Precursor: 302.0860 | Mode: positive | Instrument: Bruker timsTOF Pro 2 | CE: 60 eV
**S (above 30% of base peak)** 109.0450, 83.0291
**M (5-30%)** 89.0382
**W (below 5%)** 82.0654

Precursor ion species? [M+H]+. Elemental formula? C13H16FNO4S. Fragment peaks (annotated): 109.0450 C7H6F+; 89.0382 C7H5+. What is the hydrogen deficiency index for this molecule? 6. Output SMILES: Cc1cc(S(=O)(=O)N2CCC(C)(C(=O)O)C2)ccc1F.
